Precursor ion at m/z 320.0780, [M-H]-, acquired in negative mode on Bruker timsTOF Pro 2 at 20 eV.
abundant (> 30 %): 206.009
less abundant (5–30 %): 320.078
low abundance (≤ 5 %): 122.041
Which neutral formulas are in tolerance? C13H17F2NO4S (+2.0 ppm), C12H19NO7S (-9.2 ppm), C7H18Cl2FN7O2 (-9.4 ppm); 64 CHNOPSFCl formulas within 10 ppm
Elemental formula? C13H17F2NO4S
Top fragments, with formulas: 206.009 C7H6F2NO2S-
Loss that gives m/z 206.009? C6H10O2
Resolved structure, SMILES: CCC(C)(CNS(=O)(=O)c1ccc(C(F)F)cc1)C(=O)O
